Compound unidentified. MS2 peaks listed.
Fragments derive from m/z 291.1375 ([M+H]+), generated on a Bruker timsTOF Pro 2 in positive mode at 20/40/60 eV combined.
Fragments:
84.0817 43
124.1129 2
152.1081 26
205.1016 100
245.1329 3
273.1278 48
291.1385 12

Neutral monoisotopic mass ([M+H]+): 291.1375 - 1.0073 = 290.1302 Da
Mass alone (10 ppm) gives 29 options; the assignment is C12H22N2O4S, error +0.7 ppm, RDBE 3.
Which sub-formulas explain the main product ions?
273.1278 C12H21N2O3S+, loss of water (H2O)
245.1329 C11H21N2O2S+, loss of CH2O2
205.1016 C8H17N2O2S+, loss of C4H6O2
152.1081 C9H14NO+, loss of C3H9NO3S
84.0817 C5H10N+, loss of C7H13NO4S; tetrahydropyridinium (piperidine type)
Structure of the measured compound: 2-[1-(2-hydroxy-2-methylpropanoyl)piperidin-3-yl]-1lambda6,2-thiazolidine-1,1-dione, C12H22N2O4S, C1CCN(C2CCCN(C(=O)C(C)(C)O)C2)S1(=O)=O.
